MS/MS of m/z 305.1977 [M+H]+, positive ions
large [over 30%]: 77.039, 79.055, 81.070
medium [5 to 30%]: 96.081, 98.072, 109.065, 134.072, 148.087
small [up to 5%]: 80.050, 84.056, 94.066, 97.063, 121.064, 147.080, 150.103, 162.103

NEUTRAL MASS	304.1899
FORMULA	C16H24N4O2
GROUPS	amide; alcohol; piperidine; alkyne
SMILES	Cn1cnnc1CC1(O)CCCN(C(=O)C#CC(C)(C)C)C1
INSTRUMENT	Bruker timsTOF Pro 2
COLLISION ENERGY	60 eV
CCS	179.0
